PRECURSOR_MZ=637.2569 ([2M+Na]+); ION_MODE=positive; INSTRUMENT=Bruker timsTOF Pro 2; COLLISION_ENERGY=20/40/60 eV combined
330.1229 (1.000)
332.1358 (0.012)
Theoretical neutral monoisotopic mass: 307.1332
Give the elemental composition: C15H18FN3O3
